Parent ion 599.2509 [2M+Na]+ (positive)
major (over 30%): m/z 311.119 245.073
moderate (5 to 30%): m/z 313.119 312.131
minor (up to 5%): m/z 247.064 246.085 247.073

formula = C16H20N2OS
fragments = 311.119 C16H20N2NaOS+, 245.073 C11H14N2NaOS+
groups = amide, thiazole
smiles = C(NC(=O)C1CC2C=CC1C2)(c1ncc(C)s1)C1CC1
instrument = Bruker timsTOF Pro 2
collision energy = 20/40/60 eV combined
